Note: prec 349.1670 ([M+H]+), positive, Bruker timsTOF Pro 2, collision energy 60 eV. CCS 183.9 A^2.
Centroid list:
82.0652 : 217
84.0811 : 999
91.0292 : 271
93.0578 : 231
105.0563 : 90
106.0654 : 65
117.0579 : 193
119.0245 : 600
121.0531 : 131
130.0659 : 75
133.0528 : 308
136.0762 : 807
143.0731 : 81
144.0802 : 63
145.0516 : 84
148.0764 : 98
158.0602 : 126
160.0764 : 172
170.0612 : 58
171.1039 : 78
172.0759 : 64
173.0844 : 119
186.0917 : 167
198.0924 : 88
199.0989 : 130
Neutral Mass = 348.1586
Precursor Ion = C20H21N4O2+
Diagnostic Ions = 84.0811 = tetrahydropyridinium (piperidine type)
Formula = C20H20N4O2
Groups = amide, methoxy, nitrile, benzene ring, indole, piperidine
Name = 5-[4-(5-methoxy-1H-indol-3-yl)piperidine-1-carbonyl]-1H-pyrrole-3-carbonitrile
Smiles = COc1ccc2[nH]cc(C3CCN(C(=O)c4cc(C#N)c[nH]4)CC3)c2c1
